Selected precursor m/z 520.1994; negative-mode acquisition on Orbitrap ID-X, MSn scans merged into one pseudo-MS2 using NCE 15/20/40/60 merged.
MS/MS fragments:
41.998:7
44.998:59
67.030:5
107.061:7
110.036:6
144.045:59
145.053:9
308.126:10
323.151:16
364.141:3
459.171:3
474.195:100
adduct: [M+HCOO]-
formula: C26H26FN5O3
smiles: COc1ccc2[nH]cc(CCNC(=O)c3cc4n(n3)CCCN(Cc3ccc(F)cc3)C4=O)c2c1
